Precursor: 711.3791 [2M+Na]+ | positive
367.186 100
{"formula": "C17H24N6O2", "fragments": "367.186 C17H24N6NaO2+", "rdbe": "9", "instrument": "Bruker timsTOF Pro 2", "collision_energy": "40 eV", "ccs": "254.1"}
